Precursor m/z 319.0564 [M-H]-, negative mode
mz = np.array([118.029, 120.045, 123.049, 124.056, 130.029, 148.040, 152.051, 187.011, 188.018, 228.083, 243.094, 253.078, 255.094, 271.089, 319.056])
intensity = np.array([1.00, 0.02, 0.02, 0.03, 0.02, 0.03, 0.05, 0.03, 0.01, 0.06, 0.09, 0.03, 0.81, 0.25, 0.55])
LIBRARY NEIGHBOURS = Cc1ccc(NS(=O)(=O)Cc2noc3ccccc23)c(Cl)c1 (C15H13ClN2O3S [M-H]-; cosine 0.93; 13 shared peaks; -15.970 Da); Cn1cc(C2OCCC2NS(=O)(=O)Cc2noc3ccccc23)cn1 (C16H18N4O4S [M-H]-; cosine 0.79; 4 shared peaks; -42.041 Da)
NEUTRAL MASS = 320.0631
FORMULA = C15H13FN2O3S
PRECURSOR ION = C15H12FN2O3S-
FRAGMENTS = 187.011 C7H6FNO2S-, 124.056 C7H7FN-, 118.029 C7H4NO-
GROUPS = aniline nitrogen, sulfonamide, benzene ring, aryl fluoride
SMILES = Cc1ccc(NS(=O)(=O)Cc2noc3ccccc23)cc1F
INSTRUMENT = Orbitrap ID-X
COLLISION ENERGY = 20% (normalized)
